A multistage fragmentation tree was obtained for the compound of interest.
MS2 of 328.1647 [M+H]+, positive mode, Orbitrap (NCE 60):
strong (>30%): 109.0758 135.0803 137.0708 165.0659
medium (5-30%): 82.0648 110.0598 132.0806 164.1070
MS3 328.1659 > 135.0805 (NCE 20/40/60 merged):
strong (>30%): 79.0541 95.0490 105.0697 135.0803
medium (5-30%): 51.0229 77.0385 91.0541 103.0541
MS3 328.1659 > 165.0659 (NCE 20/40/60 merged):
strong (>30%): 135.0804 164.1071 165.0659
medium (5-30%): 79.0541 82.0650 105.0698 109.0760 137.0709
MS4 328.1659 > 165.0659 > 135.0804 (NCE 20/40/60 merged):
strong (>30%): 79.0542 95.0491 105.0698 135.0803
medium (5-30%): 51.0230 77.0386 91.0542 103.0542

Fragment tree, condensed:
C18H22N3O3+ -(C9H11N3O2)-> C9H11O+
C18H22N3O3+ -(C10H13NO)-> C8H9N2O2+
Assigned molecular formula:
C18H21N3O3
What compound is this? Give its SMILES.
COc1cccc2c1CCN(C(=O)Nc1c(C)ccn(C)c1=O)C2
Identified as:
N-(1,4-dimethyl-2-oxo-1,2-dihydropyridin-3-yl)-5-methoxy-1,2,3,4-tetrahydroisoquinoline-2-carboxamide
